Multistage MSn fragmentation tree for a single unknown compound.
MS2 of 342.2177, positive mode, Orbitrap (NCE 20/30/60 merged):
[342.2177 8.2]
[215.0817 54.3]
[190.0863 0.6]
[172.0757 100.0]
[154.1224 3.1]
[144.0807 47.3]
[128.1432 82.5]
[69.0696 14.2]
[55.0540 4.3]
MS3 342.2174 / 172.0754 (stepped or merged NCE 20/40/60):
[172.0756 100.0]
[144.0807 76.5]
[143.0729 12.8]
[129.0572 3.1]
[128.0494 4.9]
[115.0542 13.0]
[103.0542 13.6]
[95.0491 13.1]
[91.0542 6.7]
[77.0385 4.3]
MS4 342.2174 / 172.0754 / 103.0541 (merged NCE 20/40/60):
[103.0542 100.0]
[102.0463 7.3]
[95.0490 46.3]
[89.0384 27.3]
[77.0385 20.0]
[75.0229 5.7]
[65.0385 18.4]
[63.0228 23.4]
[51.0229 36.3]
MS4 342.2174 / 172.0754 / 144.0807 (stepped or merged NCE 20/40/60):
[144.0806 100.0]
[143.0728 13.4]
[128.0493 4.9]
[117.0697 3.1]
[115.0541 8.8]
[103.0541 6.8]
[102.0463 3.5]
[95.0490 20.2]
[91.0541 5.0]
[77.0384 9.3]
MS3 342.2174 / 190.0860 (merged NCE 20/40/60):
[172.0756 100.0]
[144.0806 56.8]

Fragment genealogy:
C20H28N3O2+, minus C9H18N2O gives C11H10NO+, minus CO gives C10H10N+
Adduct: [M+H]+
Formula: C20H27N3O2
Smiles: CC(C)C1CCCN(C(=O)NCc2cc3ccccc3n(C)c2=O)C1
